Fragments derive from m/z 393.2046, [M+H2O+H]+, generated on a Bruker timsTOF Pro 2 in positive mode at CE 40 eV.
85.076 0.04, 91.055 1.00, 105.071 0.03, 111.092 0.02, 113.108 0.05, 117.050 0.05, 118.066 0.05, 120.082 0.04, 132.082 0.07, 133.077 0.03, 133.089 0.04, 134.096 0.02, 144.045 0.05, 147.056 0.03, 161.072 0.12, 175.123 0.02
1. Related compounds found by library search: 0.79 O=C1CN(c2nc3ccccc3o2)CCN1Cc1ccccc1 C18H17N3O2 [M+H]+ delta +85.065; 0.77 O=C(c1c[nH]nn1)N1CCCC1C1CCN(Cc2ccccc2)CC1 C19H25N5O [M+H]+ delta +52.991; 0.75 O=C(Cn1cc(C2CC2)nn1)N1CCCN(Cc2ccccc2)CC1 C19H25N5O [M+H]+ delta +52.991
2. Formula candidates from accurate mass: C20H27ClN4O (-1.6 ppm), C16H28FN4O3P (-4.1 ppm), C13H32ClN4O4P (+4.8 ppm), C23H31ClS (+8.7 ppm); 73 CHNOPSFCl formulas within 10 ppm
3. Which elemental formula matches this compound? C20H27ClN4O
4. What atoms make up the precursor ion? C20H30ClN4O2+
5. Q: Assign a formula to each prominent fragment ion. 161.072 C9H9N2O+, 144.045 C9H6NO+, 133.089 C9H11N+, 132.082 C9H10N+, 120.082 C8H10N+, 118.066 C8H8N+, 91.055 C7H7+, 85.076 C4H9N2+
6. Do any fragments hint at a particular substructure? 91.055 = benzyl/tropylium
7. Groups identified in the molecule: amide, secondary amine, benzene ring, piperazine, pyrazole, aryl chloride
8. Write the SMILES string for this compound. Cc1c(C(=O)N2CCNC(c3ccccc3Cl)C2)cnn1CCC(C)C
